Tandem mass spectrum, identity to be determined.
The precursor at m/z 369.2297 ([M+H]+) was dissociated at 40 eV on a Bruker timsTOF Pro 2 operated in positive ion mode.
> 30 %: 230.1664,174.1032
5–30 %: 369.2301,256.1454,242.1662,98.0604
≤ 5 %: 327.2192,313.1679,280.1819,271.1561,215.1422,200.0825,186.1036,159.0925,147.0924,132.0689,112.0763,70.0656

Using [M+H]+, the arithmetic 369.2297 - 1.0073 gives 368.2224 Da for M.
Elemental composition C21H28N4O2 (+3.3 ppm, RDBE 10), picked from 39 formulas within 10 ppm.
Assigned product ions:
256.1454 C15H18N3O+, loss of C6H11NO
242.1662 C15H20N3+, loss of C6H9NO2
230.1664 C14H20N3+, loss of C7H9NO2
174.1032 C10H12N3+, loss of C11H17NO2
98.0604 C5H8NO+, loss of C16H21N3O
We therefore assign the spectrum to C1(C(=O)Nc2cc(C(C)(C)C)nn2-c2cccc(C)c2)CCN(C(C)=O)C1, a compound of formula C21H28N4O2.
Stereo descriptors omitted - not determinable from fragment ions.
